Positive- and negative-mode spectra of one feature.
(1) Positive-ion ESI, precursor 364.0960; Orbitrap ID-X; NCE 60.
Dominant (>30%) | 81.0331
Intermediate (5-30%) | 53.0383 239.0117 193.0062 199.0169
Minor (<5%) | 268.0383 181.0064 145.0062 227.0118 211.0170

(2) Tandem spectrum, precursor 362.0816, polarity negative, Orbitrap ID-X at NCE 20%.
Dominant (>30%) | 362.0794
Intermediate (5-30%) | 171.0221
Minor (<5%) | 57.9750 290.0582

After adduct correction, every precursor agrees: 363.0887 from 364.0960 as [M+H]+; 363.0889 from 362.0816 as [M-H]-.
{"formula": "C16H17N3O5S", "fragments": "from the [M+H]+ precursor, 239.0117 C9H7N2O4S+, 199.0169 C7H7N2O3S+, 193.0062 C8H5N2O2S+, 81.0331 C5H5O+, 53.0383 C4H5+", "smiles": "CCOC(=O)c1csc(NC(=O)C2CC(=O)N(Cc3ccco3)C2)n1"}
